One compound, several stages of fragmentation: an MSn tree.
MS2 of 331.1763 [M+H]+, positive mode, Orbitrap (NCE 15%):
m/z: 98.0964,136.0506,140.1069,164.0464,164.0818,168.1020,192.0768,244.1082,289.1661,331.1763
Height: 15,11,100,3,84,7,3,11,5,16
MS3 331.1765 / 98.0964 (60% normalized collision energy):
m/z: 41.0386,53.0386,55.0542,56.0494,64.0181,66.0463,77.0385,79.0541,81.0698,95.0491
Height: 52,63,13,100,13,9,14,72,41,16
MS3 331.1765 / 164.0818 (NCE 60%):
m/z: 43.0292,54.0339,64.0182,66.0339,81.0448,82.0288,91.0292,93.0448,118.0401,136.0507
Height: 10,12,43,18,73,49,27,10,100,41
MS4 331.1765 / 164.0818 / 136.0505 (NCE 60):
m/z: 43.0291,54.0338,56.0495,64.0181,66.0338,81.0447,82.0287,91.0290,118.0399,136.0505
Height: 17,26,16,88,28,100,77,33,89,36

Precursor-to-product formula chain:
C17H23N4O3+, minus C11H11N3O3 gives C6H12N+
C17H23N4O3+, minus C9H13NO2 gives C8H10N3O+, minus C2H4 gives C6H6N3O+
formula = C17H22N4O3
smiles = CCOc1ncccc1-c1noc(C(NC(C)=O)C2CCCC2)n1
